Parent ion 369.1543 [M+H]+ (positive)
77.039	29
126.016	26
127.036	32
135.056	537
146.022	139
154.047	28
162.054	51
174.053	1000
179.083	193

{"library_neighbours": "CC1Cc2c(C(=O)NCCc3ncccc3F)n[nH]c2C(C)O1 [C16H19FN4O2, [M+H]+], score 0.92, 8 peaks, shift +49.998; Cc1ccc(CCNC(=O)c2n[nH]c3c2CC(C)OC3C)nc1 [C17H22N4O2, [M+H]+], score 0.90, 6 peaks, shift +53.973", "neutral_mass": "368.1460", "formula": "C17H19F3N4O2", "smiles": "CC1Cc2c(C(=O)NCCc3ccc(C(F)(F)F)cn3)n[nH]c2C(C)O1", "instrument": "Bruker timsTOF Pro 2", "collision_energy": "60 eV"}
